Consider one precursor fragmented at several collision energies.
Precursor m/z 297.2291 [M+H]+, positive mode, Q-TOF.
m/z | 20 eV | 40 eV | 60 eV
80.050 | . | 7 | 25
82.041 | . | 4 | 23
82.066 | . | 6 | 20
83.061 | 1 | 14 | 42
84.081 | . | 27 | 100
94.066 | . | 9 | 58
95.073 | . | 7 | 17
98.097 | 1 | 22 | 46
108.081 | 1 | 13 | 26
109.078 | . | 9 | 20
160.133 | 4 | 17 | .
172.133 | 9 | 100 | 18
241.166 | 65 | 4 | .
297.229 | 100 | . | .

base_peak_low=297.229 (C15H29N4O2+); base_peak_high=84.081 (C5H10N+)
Q: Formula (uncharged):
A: C15H28N4O2
Q: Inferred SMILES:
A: COCC1CN(Cc2cn(C(C)(C)C)nn2)CC(C)(C)O1
Q: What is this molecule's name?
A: 4-[(1-tert-butyl-1H-1,2,3-triazol-4-yl)methyl]-6-(methoxymethyl)-2,2-dimethylmorpholine
